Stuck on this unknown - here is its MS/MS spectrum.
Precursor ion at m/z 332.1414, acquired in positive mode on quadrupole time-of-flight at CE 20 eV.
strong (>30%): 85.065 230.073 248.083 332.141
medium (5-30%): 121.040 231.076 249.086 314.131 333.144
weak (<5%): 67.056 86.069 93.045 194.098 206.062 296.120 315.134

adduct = [M+H]+
neutral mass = 331.1332
precursor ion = C17H19FN3O3+
fragments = 248.083 C12H11FN3O2+; 230.073 C12H9FN3O+; 85.065 C5H9O+
formula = C17H18FN3O3
rdbe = 10
groups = amide; benzene ring; aryl fluoride
smiles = Cc1cnc(C(=O)Nc2cc(F)ccc2OCC2CCCO2)cn1
